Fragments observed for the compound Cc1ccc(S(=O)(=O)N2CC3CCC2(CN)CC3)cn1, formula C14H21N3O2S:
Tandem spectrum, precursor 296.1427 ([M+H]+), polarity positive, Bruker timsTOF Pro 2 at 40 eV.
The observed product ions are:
0-5%: 77.039; 94.065; 95.073; 95.086; 108.081; 158.027; 267.117. 5-30%: 79.055; 91.054; 105.070; 107.086; 124.113; 156.012; 173.039; 185.038. 30-100%: 92.050.
CCS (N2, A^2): 167.5
